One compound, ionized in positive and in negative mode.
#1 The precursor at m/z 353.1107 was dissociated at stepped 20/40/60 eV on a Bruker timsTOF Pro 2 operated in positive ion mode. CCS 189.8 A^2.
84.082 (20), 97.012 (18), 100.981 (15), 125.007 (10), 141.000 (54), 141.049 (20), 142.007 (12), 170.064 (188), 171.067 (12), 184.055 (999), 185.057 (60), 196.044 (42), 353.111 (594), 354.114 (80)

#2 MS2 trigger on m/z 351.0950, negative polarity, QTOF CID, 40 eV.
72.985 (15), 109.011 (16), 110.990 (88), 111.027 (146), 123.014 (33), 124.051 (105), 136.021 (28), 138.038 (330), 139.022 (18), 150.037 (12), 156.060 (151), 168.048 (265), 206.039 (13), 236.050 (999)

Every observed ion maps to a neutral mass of 352.1034 from 353.1107 as [M+H]+, 352.1023 from 351.0950 as [M-H]-.
Formula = C15H20N4O2S2
Fragments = from the [M+H]+ precursor, 196.044 C9H10NO2S+; 184.055 C7H10N3OS+; 170.064 C8H12NOS+
Name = N-(5-butyl-1,3,4-thiadiazol-2-yl)-2-(thiophen-3-yl)morpholine-4-carboxamide
Smiles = CCCCc1nnc(NC(=O)N2CCOC(c3ccsc3)C2)s1
